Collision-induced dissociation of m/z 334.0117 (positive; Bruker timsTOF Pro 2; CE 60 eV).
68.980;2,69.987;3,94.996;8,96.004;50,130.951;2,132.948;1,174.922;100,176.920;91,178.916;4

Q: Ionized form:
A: [M+H]+
Q: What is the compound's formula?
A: C12H16BrNO3S
Q: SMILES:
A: COC(=O)CC1CN(Cc2sccc2Br)CCO1
